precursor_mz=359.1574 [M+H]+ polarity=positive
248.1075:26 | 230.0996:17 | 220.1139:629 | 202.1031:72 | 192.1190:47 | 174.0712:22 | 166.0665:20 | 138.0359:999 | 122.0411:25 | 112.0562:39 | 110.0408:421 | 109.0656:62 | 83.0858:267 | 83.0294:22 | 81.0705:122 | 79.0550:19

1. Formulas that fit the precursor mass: C11H23FN4O8 (+0.4 ppm), C18H25F2O3P (-2.3 ppm), C20H20F2N2O2 (+2.3 ppm), C13H28FN2O4PS (+2.7 ppm); 74 CHNOPSFCl formulas within 10 ppm
2. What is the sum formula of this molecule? C20H20F2N2O2
3. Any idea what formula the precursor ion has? C20H21F2N2O2+
4. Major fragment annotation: 202.1031 C13H13FN+; 112.0562 C6H7FN+; 83.0858 C6H11+; 81.0705 C6H9+
5. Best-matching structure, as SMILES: O=C(Nc1ccc(F)cc1)C1CCC(C(=O)Nc2ccc(F)cc2)CC1
6. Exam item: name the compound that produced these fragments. N1,N4-bis(4-fluorophenyl)cyclohexane-1,4-dicarboxamide
7. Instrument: Bruker timsTOF Pro 2
8. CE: 40 eV
9. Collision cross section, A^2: 190.1
